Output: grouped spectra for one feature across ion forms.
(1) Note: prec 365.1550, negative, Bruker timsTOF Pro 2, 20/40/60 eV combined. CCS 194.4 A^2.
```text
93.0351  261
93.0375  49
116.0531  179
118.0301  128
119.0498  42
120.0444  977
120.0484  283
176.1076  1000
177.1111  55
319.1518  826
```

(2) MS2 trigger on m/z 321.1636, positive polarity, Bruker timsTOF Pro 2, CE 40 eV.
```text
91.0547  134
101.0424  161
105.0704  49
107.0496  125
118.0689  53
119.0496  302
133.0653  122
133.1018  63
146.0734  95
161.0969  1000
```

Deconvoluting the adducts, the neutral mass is 320.1568 from 365.1550 as [M+HCOO]-; 320.1563 from 321.1636 as [M+H]+.
{"formula": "C17H24N2O2S", "fragments": "from the [M+H]+ precursor, 161.0969 C11H13O+, 119.0496 C8H7O+, 107.0496 C7H7O+, 101.0424 C5H9S+, 91.0547 C7H7+", "smiles": "CC1(C)CC(NC(=O)NC2CCSCC2)c2ccccc2O1"}
